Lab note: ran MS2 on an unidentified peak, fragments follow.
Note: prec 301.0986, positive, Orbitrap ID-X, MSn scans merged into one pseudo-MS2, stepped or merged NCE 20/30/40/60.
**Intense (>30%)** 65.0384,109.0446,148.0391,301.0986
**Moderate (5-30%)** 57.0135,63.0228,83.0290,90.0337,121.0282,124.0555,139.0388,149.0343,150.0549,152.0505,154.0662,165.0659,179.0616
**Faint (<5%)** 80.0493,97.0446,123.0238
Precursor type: [M+H]+. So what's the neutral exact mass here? 300.0910. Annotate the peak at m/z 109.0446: C7H6F+. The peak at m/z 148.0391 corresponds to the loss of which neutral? C8H8FNO. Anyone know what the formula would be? C16H13FN2O3. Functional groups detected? amide; benzene ring; aryl fluoride. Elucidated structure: O=C(Cc1ccc(F)cc1)NN=Cc1ccc2c(c1)OCO2.
